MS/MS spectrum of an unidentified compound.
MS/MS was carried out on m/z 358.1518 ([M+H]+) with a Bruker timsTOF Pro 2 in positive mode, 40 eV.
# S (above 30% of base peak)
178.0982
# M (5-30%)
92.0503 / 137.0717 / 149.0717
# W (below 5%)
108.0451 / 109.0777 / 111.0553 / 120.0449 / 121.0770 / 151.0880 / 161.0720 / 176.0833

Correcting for [M+H]+, the parent compound comes out at 358.1518 - 1.0073 = 357.1445 Da.
At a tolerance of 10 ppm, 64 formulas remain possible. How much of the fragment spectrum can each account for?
C14H20FN5O5 -0.9 ppm, 100%
C17H19N5O4 +2.3 ppm, 100%
C15H24N3O5P -2.3 ppm, 100%
C16H24ClN3O4 -2.8 ppm, 100%
C15H16FN9O -4.7 ppm, 100%
Coverage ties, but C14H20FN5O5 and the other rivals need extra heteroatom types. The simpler C17H19N5O4 is right (+2.3 ppm; RDBE 11).
Main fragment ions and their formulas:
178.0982 C9H12N3O+, loss of C8H8N2O3
151.0880 C8H11N2O+, loss of C9H9N3O3
149.0717 C8H9N2O+, loss of C9H11N3O3
137.0717 C7H9N2O+, loss of C10H11N3O3
In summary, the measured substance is CN(C(=O)CN1CCc2c(ncn(C)c2=O)C1)c1ccc([N+](=O)[O-])cc1, of composition C17H19N5O4.
